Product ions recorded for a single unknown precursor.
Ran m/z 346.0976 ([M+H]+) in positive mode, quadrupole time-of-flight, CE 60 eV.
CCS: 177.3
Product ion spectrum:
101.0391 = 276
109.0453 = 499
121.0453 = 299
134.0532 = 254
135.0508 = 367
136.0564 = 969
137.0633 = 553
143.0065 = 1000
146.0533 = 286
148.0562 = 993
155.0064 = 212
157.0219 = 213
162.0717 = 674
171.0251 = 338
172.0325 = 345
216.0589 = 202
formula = C14H17ClFN3O4
groups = amide, alcohol, urea, benzene ring, morpholine, aryl fluoride, aryl chloride
smiles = NC(=O)NC(CO)C(=O)N1CCOC(c2ccc(F)cc2Cl)C1
